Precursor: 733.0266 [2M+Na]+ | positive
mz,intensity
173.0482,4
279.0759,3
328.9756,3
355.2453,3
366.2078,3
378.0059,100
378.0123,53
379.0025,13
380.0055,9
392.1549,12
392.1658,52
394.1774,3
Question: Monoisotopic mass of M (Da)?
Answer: 355.0184
Question: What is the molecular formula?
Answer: C14H13NO6S2
Question: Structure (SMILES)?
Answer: COC(=O)c1cc(S(=O)(=O)Nc2ccc(C)cc2C(=O)O)cs1
Question: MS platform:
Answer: Bruker timsTOF Pro 2
Question: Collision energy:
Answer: 20/40/60 eV combined
